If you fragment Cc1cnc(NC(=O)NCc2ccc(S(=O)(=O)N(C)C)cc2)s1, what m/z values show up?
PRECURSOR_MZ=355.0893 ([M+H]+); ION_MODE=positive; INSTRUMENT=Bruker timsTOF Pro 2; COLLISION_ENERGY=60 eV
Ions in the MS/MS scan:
73.0119 23 / 88.0224 17 / 91.0555 3
115.0334 100 / 118.0664 6 / 119.0730 3
134.0976 35 / 141.0123 8
CCS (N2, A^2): 176.8
